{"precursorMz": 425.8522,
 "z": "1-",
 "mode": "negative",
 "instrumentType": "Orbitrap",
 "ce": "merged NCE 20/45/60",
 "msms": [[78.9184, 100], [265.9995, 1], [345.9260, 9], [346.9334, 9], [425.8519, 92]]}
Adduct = [M-H]-
Formula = C15H8Br2ClNO2
Fragments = 346.9334 C15H7BrClNO2-, 345.9260 C15H6BrClNO2-, 78.9184 Br-
Neutral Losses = Br (a bromine radical) to 346.9334; BrH (hydrogen bromide) to 345.9260
Groups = lactam; phenol; benzene ring; aryl chloride; aryl bromide
Smiles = O=C1Nc2ccc(Cl)cc2C1=Cc1cc(Br)c(O)c(Br)c1
